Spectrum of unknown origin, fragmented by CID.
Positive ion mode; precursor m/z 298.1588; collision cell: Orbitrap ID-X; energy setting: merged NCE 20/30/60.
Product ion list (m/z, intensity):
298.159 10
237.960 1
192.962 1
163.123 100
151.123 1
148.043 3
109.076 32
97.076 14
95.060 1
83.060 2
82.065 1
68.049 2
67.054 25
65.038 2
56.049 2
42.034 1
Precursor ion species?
[M+H]+
What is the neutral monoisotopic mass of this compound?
297.1511
Write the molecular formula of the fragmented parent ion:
C14H24N3O2S+
What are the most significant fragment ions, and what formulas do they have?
163.123 C10H15N2+, 109.076 C6H9N2+, 97.076 C5H9N2+, 67.054 C5H7+
Label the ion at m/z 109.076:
C6H9N2+
Identify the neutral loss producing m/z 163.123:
C4H9NO2S
Which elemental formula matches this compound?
C14H23N3O2S
Double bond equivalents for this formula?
5
Which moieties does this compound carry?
tertiary amine, pyrazole
Any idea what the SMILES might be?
Cn1cc(CN2CCS(=O)(=O)CC2)c(C2CCCC2)n1
